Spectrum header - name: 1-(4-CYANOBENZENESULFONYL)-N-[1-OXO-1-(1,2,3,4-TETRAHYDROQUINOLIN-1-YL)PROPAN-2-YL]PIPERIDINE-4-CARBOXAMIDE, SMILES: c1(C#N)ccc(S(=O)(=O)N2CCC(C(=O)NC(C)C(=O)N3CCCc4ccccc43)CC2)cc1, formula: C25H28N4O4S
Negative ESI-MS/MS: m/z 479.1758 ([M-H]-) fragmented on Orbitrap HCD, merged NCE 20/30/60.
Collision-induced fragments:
strong (>30%): 346.087 [C16H16N3O4S-] 238.135 [C15H16N3-]
medium (5-30%): 117.045 210.104 118.029 [C7H4NO-] 132.081 [C9H10N-] 102.034 [C7H4N-] 165.996 [C7H4NO2S-]
